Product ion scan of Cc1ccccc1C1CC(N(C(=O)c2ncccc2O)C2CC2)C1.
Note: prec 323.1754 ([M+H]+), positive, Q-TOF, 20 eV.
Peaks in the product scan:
105.0705 3 C8H9+
117.0704 4 C9H9+
130.0784 3 C10H10+
145.1020 100 C11H13+
179.0821 7 C9H11N2O2+
202.1597 12 C14H20N+
323.1763 13 C20H23N2O2+
CCS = 171.5
